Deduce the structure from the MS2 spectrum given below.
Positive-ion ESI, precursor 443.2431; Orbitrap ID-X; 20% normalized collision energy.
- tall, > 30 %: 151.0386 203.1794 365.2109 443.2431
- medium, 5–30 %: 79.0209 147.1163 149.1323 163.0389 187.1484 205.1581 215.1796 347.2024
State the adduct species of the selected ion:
[M+H]+
Exact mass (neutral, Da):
442.2355
PRECURSOR_FORMULA:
C26H35O6+
Which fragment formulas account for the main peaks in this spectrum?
365.2109 C24H29O3+; 215.1796 C16H23+; 203.1794 C15H23+; 187.1484 C14H19+; 151.0386 C8H7O3+
Can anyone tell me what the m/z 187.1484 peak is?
C14H19+
How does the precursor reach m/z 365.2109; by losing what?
C2H6O3
Neutral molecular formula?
C26H34O6
How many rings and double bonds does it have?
10
Which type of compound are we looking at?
Steroid lactones
What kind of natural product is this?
Terpenoids; Steroids
Which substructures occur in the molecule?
ester, alcohol, epoxide, steroid-type tetracycle
Q: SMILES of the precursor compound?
CC(=O)OC1C(c2ccc(=O)oc2)C2(C)CCC3C(CCC4CC(O)CCC43C)C23OC13
Q: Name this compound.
Cinobufagin
